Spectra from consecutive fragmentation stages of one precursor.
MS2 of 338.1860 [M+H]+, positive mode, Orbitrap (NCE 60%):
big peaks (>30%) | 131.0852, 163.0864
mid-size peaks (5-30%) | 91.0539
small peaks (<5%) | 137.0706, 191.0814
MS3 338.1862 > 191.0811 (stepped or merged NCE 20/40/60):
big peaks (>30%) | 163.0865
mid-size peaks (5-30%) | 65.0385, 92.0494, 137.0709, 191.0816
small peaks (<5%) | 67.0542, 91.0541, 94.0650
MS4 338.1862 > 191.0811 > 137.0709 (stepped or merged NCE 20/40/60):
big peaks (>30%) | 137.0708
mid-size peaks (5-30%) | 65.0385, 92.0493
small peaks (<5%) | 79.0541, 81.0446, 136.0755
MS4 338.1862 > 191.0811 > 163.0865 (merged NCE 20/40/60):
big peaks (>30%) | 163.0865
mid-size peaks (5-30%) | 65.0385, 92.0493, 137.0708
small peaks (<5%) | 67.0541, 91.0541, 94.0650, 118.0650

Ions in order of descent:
C20H24N3O2+ -(C10H13N)-> C10H11N2O2+ -(C3H2O)-> C7H9N2O+
C20H24N3O2+ -(C10H13N)-> C10H11N2O2+ -(CO)-> C9H11N2O+
Q: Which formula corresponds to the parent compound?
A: C20H23N3O2
Q: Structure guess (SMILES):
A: CC(C(=O)NC1CCCc2ccccc21)n1nc2c(cc1=O)CCC2
